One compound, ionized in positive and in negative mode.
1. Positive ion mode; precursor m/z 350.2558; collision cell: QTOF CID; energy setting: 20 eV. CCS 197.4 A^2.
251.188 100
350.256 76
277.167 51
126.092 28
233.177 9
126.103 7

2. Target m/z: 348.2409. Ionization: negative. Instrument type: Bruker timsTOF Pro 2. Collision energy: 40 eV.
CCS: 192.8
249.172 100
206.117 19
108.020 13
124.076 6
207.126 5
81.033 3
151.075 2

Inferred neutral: 349.2485 from 350.2558 as [M+H]+; 349.2482 from 348.2409 as [M-H]-
1. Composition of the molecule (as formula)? C18H31N5O2
2. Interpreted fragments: from the [M+H]+ precursor, 277.167 C14H21N4O2+; 251.188 C13H23N4O+; 233.177 C13H21N4+; 126.103 C6H12N3+; 126.092 C7H12NO+
3. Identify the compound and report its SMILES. CC(C)CNC(=O)N1CCCC(CC(=O)Nc2cnn(C(C)C)c2)C1
